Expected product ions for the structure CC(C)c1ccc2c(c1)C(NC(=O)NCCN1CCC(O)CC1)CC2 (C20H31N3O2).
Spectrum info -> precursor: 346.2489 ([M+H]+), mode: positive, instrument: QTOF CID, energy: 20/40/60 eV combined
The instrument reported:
346.250 100
117.070 45
87.055 44
159.118 38
171.114 36
145.134 32
128.108 32
188.140 8
153.103 8
115.055 6
245.165 3
110.097 2
